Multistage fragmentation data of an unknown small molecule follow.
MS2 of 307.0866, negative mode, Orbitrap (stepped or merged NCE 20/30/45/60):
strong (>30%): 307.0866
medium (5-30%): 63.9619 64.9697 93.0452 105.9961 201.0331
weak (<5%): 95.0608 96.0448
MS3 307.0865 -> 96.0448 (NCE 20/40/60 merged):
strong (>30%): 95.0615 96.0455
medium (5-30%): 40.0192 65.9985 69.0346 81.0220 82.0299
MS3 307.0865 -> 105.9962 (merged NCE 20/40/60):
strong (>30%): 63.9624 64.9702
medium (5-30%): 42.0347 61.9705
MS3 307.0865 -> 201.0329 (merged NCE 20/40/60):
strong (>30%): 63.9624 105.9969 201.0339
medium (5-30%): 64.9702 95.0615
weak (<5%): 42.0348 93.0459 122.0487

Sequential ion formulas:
C13H15N4O3S- -(C8H9N3O2S)-> C5H6NO-
C13H15N4O3S- -(C11H11N3O)-> C2H4NO2S-
C13H15N4O3S- -(C6H6N2)-> C7H9N2O3S-
ADDUCT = [M-H]-
FORMULA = C13H16N4O3S
SMILES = Cc1noc(C)c1S(=O)(=O)NC1CN(c2ccccn2)C1
NAME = 3,5-dimethyl-N-[1-(pyridin-2-yl)azetidin-3-yl]-1,2-oxazole-4-sulfonamide
